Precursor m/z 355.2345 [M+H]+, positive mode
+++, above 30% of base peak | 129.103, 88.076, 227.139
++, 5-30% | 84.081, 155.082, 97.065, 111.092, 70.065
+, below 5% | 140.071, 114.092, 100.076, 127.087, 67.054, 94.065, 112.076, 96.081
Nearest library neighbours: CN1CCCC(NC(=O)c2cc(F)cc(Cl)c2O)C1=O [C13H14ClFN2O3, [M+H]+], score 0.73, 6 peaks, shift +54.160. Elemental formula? C17H30N4O4. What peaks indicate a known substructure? 100.076 = methylene-morpholinium; 84.081 = tetrahydropyridinium (piperidine type). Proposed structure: CN1CCCC(NC(=O)NCC2(N3CCOCC3)CCOCC2)C1=O. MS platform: Bruker timsTOF Pro 2. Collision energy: 40 eV. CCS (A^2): 182.8.
